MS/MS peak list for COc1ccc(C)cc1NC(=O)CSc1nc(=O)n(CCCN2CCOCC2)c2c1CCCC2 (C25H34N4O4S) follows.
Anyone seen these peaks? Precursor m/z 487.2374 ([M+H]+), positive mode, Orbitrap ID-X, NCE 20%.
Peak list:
126.091 21
128.106 9
350.153 100
